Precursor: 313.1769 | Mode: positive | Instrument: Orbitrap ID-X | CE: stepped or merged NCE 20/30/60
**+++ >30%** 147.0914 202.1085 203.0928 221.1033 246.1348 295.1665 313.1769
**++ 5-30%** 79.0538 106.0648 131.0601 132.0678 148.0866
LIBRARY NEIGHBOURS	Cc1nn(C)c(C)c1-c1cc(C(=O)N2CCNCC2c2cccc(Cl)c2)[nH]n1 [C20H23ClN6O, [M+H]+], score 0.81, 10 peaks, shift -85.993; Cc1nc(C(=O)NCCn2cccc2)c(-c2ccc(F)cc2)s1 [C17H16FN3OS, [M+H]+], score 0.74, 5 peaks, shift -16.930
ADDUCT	[M+H]+
FORMULA	C16H20N6O
FRAGMENTS	295.1665 C16H19N6+, 246.1348 C12H16N5O+, 203.0928 C10H11N4O+, 202.1085 C10H12N5+, 79.0538 C6H7+
NEUTRAL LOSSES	H2O (water) to 295.1665
SMILES	Cc1nn(C)c(C)c1-c1cc(C(=O)NCCn2cccc2)[nH]n1
